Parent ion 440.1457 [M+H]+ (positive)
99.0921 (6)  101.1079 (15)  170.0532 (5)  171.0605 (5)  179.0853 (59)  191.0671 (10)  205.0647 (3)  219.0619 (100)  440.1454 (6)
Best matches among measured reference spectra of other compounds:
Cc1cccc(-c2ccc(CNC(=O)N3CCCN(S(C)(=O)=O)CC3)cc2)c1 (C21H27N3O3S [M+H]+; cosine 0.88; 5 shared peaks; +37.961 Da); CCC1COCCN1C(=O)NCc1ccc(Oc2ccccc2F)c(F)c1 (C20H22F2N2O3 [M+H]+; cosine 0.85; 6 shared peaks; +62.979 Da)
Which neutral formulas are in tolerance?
C20H23F2N3O4S (+1.6 ppm), C10H24F3N9O3S2 (-2.6 ppm), C18H26ClF3N3O2P (-4.3 ppm), C10H18F5N9O5 (+7.6 ppm), C15H28ClF2NO9 (-8.3 ppm); 223 CHNOPSFCl formulas within 10 ppm
Which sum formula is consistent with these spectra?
C20H23F2N3O4S
Give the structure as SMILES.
CS(=O)(=O)N1CCCN(C(=O)NCc2ccc(Oc3ccccc3F)c(F)c2)CC1
Which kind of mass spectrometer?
Bruker timsTOF Pro 2
Collision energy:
20/40/60 eV combined
CCS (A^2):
198.6
